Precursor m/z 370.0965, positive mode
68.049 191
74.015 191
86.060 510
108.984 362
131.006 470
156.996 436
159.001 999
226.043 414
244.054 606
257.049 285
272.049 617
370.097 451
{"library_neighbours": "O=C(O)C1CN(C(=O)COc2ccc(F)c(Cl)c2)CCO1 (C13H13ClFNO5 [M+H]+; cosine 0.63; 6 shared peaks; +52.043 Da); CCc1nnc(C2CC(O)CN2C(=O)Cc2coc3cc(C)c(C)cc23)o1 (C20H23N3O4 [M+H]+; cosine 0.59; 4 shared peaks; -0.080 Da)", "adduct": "[M+H]+", "formula": "C16H17ClFN3O4", "precursor_ion": "C16H18ClFN3O4+", "smiles": "CCc1nnc(C2CC(O)CN2C(=O)COc2ccc(F)c(Cl)c2)o1", "instrument": "Orbitrap ID-X, MSn scans merged into one pseudo-MS2", "collision_energy": "NCE 20/30/40/60 merged"}
